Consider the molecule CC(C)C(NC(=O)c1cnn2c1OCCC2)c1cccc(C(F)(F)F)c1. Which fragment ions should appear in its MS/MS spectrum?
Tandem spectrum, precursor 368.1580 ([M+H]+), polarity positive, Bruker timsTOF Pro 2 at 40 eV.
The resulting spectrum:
173.058	7
168.078	23
159.042	100
151.051	30
140.046	7
125.072	4
123.020	20
111.020	8
CCS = 185.8
